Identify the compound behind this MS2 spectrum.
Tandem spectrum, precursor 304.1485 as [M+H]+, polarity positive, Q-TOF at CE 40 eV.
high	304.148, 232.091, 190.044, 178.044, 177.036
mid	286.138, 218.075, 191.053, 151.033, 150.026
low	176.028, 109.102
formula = C16H21N3OS
smiles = CC1(C)CN(c2cc(-c3cccs3)ncn2)C(C)(C)C1O
